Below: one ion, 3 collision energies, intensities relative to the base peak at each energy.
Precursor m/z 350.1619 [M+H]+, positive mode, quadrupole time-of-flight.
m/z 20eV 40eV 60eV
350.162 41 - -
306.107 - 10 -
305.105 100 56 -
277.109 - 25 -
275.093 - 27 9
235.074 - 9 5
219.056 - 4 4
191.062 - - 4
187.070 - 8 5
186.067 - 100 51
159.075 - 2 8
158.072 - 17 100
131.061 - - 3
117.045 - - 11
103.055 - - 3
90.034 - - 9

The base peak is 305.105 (C17H13N4O2+) when the collision energy is low and 158.072 (C9H8N3+) when it is high.
{"fragments": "305.105 C17H13N4O2+, 277.109 C16H13N4O+, 275.093 C16H11N4O+, 186.067 C10H8N3O+, 158.072 C9H8N3+, 117.045 C7H5N2+", "formula": "C19H19N5O2", "smiles": "Cc1nc(-c2cccc(C(=O)Nc3cccc(C(=O)N(C)C)c3)c2)n[nH]1"}
